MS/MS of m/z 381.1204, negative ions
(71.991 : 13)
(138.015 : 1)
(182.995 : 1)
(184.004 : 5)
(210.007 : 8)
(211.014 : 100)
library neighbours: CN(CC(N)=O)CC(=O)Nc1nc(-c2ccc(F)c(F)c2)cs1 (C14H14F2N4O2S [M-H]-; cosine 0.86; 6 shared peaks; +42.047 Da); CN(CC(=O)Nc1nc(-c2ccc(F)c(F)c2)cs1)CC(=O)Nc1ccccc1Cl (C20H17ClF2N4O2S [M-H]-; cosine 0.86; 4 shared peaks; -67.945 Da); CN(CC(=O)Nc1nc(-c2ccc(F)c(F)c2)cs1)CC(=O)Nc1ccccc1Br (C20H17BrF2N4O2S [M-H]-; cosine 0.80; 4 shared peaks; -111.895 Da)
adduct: [M-H]-
neutral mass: 382.1275
formula: C17H20F2N4O2S
rdbe: 9
smiles: CC(C)NC(=O)CN(C)CC(=O)Nc1nc(-c2ccc(F)c(F)c2)cs1
instrument: Bruker timsTOF Pro 2
collision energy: 40 eV
ccs: 187.7
